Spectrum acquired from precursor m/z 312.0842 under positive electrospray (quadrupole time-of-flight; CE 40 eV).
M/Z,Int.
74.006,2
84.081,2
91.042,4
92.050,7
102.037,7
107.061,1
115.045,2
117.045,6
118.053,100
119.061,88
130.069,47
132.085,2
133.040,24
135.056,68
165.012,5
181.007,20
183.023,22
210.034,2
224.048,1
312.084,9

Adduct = [M+H]+
Formula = C13H17N3O2S2
Rdbe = 7
Smiles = CC1(C)CN(S(=O)(=O)c2c[nH]c3ncccc23)CCS1
